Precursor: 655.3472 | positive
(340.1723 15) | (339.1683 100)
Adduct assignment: [2M+Na]+. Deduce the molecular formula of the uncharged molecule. C18H24N2O3. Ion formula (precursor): C36H48N4NaO6+. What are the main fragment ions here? 339.1683 C18H24N2NaO3+. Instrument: Bruker timsTOF Pro 2. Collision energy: 20 eV. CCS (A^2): 243.3.
